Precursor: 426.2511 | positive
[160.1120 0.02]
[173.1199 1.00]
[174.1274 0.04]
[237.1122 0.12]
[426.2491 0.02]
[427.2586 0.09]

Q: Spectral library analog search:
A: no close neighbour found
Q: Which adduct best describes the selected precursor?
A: [M]+
Q: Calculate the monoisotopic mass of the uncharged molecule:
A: 426.2519
Q: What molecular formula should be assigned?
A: C25H34N2O4
Q: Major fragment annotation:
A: 237.1122 C13H17O4+, 174.1274 C12H16N+, 173.1199 C12H15N+
Q: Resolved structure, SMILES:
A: CCOc1cc(C(=O)NCCc2ccc3c(c2)CCCN3C)cc(OCC)c1OCC
Q: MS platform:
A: Orbitrap ID-X
Q: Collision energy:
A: 15% (normalized)
